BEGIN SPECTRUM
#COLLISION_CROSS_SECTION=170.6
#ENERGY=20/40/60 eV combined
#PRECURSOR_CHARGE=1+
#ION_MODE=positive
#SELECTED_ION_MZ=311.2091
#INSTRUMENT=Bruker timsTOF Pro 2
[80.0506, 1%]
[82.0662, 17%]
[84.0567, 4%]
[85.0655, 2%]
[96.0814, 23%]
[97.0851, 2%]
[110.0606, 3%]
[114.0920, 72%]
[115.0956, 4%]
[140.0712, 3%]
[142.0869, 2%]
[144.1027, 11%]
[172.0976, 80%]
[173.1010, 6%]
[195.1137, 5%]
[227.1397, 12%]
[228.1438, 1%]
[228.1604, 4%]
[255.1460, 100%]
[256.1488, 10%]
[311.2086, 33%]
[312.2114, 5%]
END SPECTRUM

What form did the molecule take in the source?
[M+H]+
Monoisotopic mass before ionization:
310.2005
Which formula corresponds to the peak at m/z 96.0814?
C6H10N+
Which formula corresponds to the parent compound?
C15H26N4O3
Sum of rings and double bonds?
5
Tentative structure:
COCC1(C(=O)OC(C)(C)C)CCCN1Cc1cnnn1C
